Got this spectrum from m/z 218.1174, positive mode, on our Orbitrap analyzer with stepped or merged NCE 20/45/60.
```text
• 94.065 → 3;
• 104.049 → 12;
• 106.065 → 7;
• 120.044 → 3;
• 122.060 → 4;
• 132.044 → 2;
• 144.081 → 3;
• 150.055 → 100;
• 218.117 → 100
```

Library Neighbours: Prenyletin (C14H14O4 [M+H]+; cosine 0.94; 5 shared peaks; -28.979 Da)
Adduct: [M+H]+
Candidate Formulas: C13H15NO2 (-0.7 ppm), C8H16ClN5 (+3.2 ppm), C6H15N7S (-3.9 ppm)
Formula: C13H15NO2
Fragments: 150.055 C8H8NO2+; 122.060 C7H8NO+; 120.044 C7H6NO+; 106.065 C7H8N+; 104.049 C7H6N+
Smiles: O=C(O)C1(c2cccnc2)CC2(CCC2)C1
